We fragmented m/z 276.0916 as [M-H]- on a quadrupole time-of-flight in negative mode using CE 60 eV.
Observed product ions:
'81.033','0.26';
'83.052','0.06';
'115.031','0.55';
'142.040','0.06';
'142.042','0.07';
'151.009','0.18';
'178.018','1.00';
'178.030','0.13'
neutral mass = 277.0982
precursor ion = C14H15ClN3O-
fragments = 178.018 C8H5ClN3-, 142.040 C8H4N3-, 83.052 C5H7O-, 81.033 C5H5O-
formula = C14H16ClN3O
smiles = OC1CCCC1CNc1ccc2cc(Cl)cnc2n1
